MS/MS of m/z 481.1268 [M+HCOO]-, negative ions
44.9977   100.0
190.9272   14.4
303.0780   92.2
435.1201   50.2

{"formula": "C22H25ClO7", "neutral_losses": "CH2O2 (formic acid from the adduct) to 435.1201", "rdbe": "10", "class": "Benzenoids > Benzene and substituted derivatives > Diphenylmethanes", "smiles": "CCOc1ccc(Cc2cc(C34OCC(CO)(O3)C(O)C(O)C4O)ccc2Cl)cc1", "name": "Ertugliflozin", "instrument": "Orbitrap ID-X", "collision_energy": "20% (normalized)"}
